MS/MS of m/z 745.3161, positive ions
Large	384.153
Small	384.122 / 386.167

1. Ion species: [2M+Na]+
2. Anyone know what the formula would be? C18H23N3O5
3. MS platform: Bruker timsTOF Pro 2
4. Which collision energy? 20 eV
5. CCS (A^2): 289.4
